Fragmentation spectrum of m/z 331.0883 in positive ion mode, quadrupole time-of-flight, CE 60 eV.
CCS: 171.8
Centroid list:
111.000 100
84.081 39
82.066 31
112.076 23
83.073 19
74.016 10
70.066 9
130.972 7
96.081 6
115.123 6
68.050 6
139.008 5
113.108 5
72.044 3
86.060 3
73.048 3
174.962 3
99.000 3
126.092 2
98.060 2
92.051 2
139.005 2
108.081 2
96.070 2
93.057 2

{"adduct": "[M+H]+", "neutral_mass": "330.0805", "formula": "C14H19ClN2O3S", "rdbe": "6", "smiles": "CNCC1CCN(C(=O)CS(=O)(=O)c2ccc(Cl)cc2)C1"}
